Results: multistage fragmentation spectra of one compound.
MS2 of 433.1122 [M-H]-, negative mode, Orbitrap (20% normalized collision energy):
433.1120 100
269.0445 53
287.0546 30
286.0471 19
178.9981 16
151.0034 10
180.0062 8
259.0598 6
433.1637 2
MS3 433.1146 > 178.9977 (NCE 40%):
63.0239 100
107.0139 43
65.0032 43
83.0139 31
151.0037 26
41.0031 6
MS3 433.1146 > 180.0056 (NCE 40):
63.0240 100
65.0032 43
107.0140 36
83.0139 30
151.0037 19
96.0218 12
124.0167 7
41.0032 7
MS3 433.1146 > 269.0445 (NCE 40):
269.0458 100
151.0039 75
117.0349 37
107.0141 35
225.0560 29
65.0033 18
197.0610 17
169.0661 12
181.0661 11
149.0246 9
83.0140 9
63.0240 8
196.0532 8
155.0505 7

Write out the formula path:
C21H21O10- -(C13H18O5)-> C8H3O5-
C21H21O10- -(C13H17O5)-> C8H4O5-
C21H21O10- -(C6H12O5)-> C15H9O5-
{"formula": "C21H22O10", "name": "Engeletin", "smiles": "c1(O)ccc(C2Oc3cc(O)cc(O)c3C(=O)C2OC2OC(C)C(O)C(O)C2O)cc1"}
